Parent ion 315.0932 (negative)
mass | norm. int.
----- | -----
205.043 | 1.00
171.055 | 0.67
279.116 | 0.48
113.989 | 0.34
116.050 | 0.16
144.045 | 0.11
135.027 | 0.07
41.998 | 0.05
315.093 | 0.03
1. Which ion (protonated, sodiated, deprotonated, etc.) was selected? [M+Cl]-
2. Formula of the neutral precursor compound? C14H20N2O2S
3. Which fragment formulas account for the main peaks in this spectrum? 279.116 C14H19N2O2S-, 144.045 C9H6NO-, 116.050 C8H6N-, 113.989 C3H2N2OS-, 41.998 CNO-
4. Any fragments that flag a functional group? 41.998 = cyanate
5. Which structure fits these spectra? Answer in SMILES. CC(C)(C)OC(=O)NC(Cc1ccccc1)C(N)=S
6. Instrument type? Orbitrap ID-X
7. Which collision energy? NCE 15/20/60 merged
